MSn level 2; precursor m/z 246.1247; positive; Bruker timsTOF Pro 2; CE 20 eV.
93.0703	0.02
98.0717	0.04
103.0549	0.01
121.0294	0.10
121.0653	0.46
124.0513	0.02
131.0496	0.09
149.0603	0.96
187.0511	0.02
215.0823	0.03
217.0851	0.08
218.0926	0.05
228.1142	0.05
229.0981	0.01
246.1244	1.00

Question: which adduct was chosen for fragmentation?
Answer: [M+H]+
Question: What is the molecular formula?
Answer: C13H15N3O2
Question: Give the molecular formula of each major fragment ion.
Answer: 228.1142 C13H14N3O+; 218.0926 C11H12N3O2+; 217.0851 C11H11N3O2+; 149.0603 C9H9O2+; 131.0496 C9H7O+; 121.0653 C8H9O+; 121.0294 C7H5O2+; 98.0717 C4H8N3+
Question: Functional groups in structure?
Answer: amide, benzene ring, pyrazole
Question: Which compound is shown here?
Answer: 2-ethoxy-N-(1-methyl-1H-pyrazol-4-yl)benzamide
Question: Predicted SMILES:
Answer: CCOc1ccccc1C(=O)Nc1cnn(C)c1
